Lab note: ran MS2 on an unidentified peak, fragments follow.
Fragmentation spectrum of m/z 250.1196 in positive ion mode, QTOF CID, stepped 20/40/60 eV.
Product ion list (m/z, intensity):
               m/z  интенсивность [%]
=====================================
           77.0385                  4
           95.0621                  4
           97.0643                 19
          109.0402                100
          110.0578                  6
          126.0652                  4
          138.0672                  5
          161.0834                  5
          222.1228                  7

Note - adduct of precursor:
[M+H-H2O]+
Neutral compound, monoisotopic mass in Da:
267.1219
Precursor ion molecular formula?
C12H16N3O3+
Propose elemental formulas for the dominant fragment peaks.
222.1228 C11H16N3O2+; 109.0402 C5H5N2O+; 97.0643 C6H9O+
Annotate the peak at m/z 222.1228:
C11H16N3O2+
Which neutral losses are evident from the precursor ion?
CO (carbon monoxide) to 222.1228
Provide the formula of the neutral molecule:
C12H17N3O4
Degree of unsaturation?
6
What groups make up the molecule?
carboxylic acid; amide; pyrazole
What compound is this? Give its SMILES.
Cc1cc(C(=O)NCC2(C(=O)O)CCOCC2)n[nH]1
